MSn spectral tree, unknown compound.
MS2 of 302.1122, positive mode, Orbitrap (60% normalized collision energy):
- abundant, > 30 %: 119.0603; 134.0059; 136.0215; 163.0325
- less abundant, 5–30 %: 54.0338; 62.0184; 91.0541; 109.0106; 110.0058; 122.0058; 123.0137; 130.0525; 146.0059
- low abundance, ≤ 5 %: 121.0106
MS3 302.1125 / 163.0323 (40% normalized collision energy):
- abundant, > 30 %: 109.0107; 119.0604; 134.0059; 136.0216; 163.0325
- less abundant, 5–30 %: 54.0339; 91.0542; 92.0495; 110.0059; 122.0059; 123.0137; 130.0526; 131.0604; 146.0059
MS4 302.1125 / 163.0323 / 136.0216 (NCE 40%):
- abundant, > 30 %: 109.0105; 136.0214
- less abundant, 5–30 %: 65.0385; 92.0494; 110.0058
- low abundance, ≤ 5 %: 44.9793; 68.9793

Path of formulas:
C16H17FN3S+, minus C8H10FN gives C8H7N2S+, minus CHN gives C7H6NS+
{"adduct": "[M+H]+", "formula": "C16H16FN3S", "smiles": "Fc1ccc(CCNCc2cn[nH]c2-c2cccs2)cc1"}
